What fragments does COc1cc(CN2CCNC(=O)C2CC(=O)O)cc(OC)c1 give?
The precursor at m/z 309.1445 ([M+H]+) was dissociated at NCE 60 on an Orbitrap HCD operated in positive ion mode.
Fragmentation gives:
S, > 30 %: 151.0750 [C9H11O2+]
M, 5–30 %: 91.0538 [C7H7+],121.0644 [C8H9O+],95.0487 [C6H7O+],200.0941 [C12H12N2O+],77.0382 [C6H5+],178.0861 [C10H12NO2+],108.0566 [C7H8O+]
W, ≤ 5 %: 105.0443 [C6H5N2+],72.0440 [C3H6NO+],93.0695 [C7H9+],199.0862 [C12H11N2O+],136.0514 [C8H8O2+],123.0800 [C8H11O+]
